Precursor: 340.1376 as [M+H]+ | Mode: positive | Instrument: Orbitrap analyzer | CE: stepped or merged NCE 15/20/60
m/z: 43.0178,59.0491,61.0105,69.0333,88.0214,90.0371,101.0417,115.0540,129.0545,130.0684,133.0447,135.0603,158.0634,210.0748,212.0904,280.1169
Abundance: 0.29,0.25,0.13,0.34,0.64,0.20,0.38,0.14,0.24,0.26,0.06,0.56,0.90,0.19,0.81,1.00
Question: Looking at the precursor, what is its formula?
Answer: C17H23FNO3S+
Question: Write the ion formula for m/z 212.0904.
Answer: C11H15FNS+
Question: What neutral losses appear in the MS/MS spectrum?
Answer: C2H4O2 (acetic acid) to 280.1169
Question: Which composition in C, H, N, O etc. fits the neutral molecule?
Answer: C17H22FNO3S
Question: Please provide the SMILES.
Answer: CC(=O)OC(C)(C)C(=O)N1CCSC(c2ccccc2F)CC1
